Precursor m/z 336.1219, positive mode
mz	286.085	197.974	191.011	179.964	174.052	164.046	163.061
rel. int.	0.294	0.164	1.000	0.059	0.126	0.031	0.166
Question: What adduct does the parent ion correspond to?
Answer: [M+H]+
Question: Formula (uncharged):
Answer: C15H17F4NO3
Question: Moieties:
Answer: amide, alcohol, methoxy, benzene ring, piperidine, trifluoromethyl, aryl fluoride
Question: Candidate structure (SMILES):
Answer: COCC1(O)CCN(C(=O)c2cc(C(F)(F)F)ccc2F)CC1
Question: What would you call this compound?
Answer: 1-[2-fluoro-5-(trifluoromethyl)benzoyl]-4-(methoxymethyl)piperidin-4-ol
Question: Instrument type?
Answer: Orbitrap ID-X
Question: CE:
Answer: 30% (normalized)
